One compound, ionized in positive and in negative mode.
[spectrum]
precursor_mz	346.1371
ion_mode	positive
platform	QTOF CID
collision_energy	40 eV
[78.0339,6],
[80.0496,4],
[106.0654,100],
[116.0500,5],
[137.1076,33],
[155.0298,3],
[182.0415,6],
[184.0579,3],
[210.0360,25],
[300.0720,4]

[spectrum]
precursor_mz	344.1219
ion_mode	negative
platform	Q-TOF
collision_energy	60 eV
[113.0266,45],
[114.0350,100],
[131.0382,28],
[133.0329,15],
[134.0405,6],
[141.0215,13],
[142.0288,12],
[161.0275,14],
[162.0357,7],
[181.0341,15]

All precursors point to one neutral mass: 345.1298 from 346.1371 as [M+H]+; 345.1292 from 344.1219 as [M-H]-.
Question: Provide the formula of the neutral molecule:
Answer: C18H17F2N3O2
Question: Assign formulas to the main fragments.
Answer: from the [M-H]- precursor, 181.0341 C9H5F2NO-, 141.0215 C9H3NO-, 133.0329 C8H4FN-, 114.0350 C8H4N-, 113.0266 C8H3N-
Question: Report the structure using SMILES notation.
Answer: CC(c1ccccn1)N(C)C(=O)c1cc2c(OC(F)F)cccc2[nH]1
